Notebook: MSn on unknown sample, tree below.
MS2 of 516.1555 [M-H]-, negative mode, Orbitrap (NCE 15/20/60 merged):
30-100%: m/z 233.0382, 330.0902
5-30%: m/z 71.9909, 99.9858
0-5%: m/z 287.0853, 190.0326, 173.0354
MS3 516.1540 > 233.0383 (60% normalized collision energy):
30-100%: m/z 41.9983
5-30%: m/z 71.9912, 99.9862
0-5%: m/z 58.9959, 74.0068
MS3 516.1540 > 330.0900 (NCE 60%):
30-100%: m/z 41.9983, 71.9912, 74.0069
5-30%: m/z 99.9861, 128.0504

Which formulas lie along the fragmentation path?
C23H26N5O7S- -(C12H17N3O5)-> C11H9N2O2S-
Top-ranked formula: C23H27N5O7S
What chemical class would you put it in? Amino acids, peptides, and analogues
Proposed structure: CCN1CCN(C(=O)NC(C(=O)NC2C(=O)N3C2SC(C)(C)C3C(=O)O)c2ccccc2)C(=O)C1=O
Chemical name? piperacillin
